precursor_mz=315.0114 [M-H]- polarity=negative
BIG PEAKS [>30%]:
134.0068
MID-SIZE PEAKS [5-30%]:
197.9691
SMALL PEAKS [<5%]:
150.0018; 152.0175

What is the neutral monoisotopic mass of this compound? 316.0188. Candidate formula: C11H12N2O5S2. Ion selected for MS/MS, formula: C11H11N2O5S2-. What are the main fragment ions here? 197.9691 C7H4NO2S2-, 134.0068 C7H4NS-. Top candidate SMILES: CC(O)C(NS(=O)(=O)c1ccc2ncsc2c1)C(=O)O. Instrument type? Orbitrap ID-X. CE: NCE 60.
